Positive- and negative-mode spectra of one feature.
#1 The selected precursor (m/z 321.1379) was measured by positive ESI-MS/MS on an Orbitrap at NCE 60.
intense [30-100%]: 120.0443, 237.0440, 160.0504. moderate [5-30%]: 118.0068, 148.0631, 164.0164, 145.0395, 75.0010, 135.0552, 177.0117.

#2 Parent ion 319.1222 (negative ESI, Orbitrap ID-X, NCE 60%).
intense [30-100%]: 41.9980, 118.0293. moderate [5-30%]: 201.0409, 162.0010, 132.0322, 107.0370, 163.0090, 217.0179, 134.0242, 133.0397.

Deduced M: 320.1306 from 321.1379 as [M+H]+, 320.1295 from 319.1222 as [M-H]-.
formula	C15H20N4O2S
fragments	from the [M-H]- precursor, 217.0179 C9H5N4OS-, 201.0409 C9H5N4O2-, 41.9980 CNO-
smiles	CCCSc1n[nH]c(=O)nc1Nc1ccccc1OC(C)C
